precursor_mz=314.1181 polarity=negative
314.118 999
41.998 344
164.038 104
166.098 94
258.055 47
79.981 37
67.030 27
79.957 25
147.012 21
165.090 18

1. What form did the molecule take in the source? [M-H]-
2. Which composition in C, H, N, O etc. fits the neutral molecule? C13H21N3O4S
3. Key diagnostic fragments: 41.998 = cyanate
4. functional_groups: amide; sulfonamide; pyrazole
5. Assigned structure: CC(C)(C)n1cc(C(=O)NS(=O)(=O)C2CCCOC2)cn1
6. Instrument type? Orbitrap ID-X
7. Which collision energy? merged NCE 20/45/60
